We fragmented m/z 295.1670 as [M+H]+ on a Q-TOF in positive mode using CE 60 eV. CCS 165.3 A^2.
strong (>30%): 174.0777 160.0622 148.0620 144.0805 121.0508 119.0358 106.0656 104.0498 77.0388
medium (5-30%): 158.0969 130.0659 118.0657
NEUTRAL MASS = 294.1593
PRECURSOR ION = C16H19N6+
FRAGMENTS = 160.0622 C7H6N5+; 148.0620 C6H6N5+; 119.0358 C5H3N4+; 106.0656 C7H8N+; 77.0388 C6H5+
DIAGNOSTIC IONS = 77.0388 = phenyl
FORMULA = C16H18N6
RDBE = 11
GROUPS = aniline nitrogen; benzene ring; pyrrolidine; imidazole; pyrimidine
SMILES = c1ccccc1N1CCC(CNc2ncnc3nc[nH]c23)C1
NAME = N-[(1-phenylpyrrolidin-3-yl)methyl]-7H-purin-6-amine
